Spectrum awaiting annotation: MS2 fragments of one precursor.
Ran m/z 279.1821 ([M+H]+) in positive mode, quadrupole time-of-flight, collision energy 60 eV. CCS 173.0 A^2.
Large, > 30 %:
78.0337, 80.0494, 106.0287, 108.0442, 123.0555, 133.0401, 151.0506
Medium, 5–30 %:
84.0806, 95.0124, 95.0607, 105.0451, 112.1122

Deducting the [M+H]+ adduct from the precursor gives 279.1821 - 1.0073 = 278.1748 Da.
Entry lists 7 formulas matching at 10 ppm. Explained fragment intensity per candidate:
C14H22N4O2 +2.0 ppm, 95%
C11H23FN4O3 -2.1 ppm, 16%
C12H27N2O3P -4.0 ppm, 11%
C9H23ClN8 +5.0 ppm, 26%
We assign C14H22N4O2, which fits the MS/MS peaks best (+2.0 ppm; RDBE = 6).
Fragment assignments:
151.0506 C7H7N2O2+, loss of C7H16N2
133.0401 C7H5N2O+, loss of C7H18N2O
123.0555 C6H7N2O+, loss of C8H16N2O
112.1122 C7H14N+, loss of C7H9N3O2
108.0442 C6H6NO+, loss of C8H17N3O
106.0287 C6H4NO+, loss of C8H19N3O
105.0451 C6H5N2+, loss of C8H18N2O2
80.0494 C5H6N+, loss of C9H17N3O2
78.0337 C5H4N+, loss of C9H19N3O2
Fragments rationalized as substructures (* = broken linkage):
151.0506 *C(=O)c1cc(C(N)=O)cn1C
123.0555 *c1cc(C(N)=O)cn1C
80.0494 *c1cc(*)n(C)c1
78.0337 *c1cc(*)n(C)c1
Hit: 5-[2-(1-aminoethyl)piperidine-1-carbonyl]-1-methyl-1H-pyrrole-3-carboxamide, C14H22N4O2, CC(N)C1CCCCN1C(=O)c1cc(C(N)=O)cn1C
